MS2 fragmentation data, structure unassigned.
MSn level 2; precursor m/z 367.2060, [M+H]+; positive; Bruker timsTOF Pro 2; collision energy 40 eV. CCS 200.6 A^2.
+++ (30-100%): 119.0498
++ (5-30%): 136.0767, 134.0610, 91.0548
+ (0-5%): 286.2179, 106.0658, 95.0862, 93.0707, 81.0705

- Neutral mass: 366.1977
- Looking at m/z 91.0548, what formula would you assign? C7H7+
- Formula: C19H30N2O3S
- Rings/DBs: 6
- Report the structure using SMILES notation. NS(=O)(=O)Cc1cccc(C(=O)NCC2CCC(C(C)(C)C)CC2)c1
